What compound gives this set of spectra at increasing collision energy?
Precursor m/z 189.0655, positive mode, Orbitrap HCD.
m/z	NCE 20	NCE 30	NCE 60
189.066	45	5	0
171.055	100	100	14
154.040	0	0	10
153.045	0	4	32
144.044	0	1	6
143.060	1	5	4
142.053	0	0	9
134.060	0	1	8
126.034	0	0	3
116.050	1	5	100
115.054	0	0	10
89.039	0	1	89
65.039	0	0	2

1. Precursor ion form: [M+H]+
2. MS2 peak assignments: 171.055 C10H7N2O+; 153.045 C10H5N2+; 89.039 C7H5+
3. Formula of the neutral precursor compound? C10H8N2O2
4. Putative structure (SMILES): O=C(O)c1ccccc1-c1cn[nH]c1
5. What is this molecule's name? 2-(1H-pyrazol-4-yl)benzoic acid
